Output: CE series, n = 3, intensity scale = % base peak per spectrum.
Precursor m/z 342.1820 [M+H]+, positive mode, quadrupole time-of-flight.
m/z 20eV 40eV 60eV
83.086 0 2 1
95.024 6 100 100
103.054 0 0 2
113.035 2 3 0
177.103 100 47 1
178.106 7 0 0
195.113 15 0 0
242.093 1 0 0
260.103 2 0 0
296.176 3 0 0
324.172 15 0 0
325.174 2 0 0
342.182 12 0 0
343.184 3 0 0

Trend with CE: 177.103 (C10H13N2O+) dominant early, 95.024 (C4H3N2O+) dominant late.
Question: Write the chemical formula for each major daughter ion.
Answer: 324.172 C19H22N3O2+, 177.103 C10H13N2O+, 95.024 C4H3N2O+
Question: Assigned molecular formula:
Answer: C19H23N3O3
Question: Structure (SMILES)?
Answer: O=C(NCC(C(=O)O)c1ccccc1)c1cnn(C2CCCCC2)c1
